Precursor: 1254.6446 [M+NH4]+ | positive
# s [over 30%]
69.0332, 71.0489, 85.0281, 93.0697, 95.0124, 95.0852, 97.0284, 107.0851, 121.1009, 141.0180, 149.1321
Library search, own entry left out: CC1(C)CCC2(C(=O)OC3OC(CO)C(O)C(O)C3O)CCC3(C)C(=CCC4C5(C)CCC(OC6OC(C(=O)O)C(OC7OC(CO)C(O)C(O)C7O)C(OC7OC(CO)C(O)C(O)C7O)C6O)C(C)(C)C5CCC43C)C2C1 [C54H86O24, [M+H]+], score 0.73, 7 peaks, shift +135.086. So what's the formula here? C59H96O27. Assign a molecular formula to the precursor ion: C59H100NO27+. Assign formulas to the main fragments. 141.0180 C6H5O4+; 97.0284 C5H5O2+; 95.0124 C5H3O2+; 85.0281 C4H5O2+; 71.0489 C4H7O+; 69.0332 C4H5O+. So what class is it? Terpene glycosides. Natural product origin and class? Terpenoids > Triterpenoids > Oleanane triterpenoids. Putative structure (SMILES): C1(C)(C)CCC23COC4(CCC5C6(C)CCC(OC7OC(C(=O)O)C(O)C(OC8OC(CO)C(O)C(O)C8OC8OC(C)C(O)C(O)C8O)C7OC7OC(CO)C(OC8OCC(O)C(O)C8O)C(O)C7O)C(C)(C)C6CCC5(C)C4(C)CC2O)C3C1. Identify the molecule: Primulic acid 2. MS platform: Orbitrap ID-X. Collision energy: 60% (normalized).
